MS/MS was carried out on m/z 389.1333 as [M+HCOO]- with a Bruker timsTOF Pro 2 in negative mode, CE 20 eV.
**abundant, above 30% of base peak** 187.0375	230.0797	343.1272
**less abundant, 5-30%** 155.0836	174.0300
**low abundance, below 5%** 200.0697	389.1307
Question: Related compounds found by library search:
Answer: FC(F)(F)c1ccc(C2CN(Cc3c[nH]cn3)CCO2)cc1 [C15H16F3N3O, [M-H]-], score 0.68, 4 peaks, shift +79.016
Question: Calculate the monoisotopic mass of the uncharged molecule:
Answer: 344.1348
Question: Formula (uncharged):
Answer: C16H19F3N2O3
Question: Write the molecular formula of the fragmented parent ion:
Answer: C17H20F3N2O5-
Question: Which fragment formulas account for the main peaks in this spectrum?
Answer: 343.1272 C16H18F3N2O3-, 230.0797 C11H11F3NO-, 187.0375 C9H6F3O-
Question: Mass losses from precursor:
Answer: CH2O2 (formic acid from the adduct) to 343.1272
Question: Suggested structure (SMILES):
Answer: O=C(NC1CCOC1)N1CCOC(c2ccc(C(F)(F)F)cc2)C1
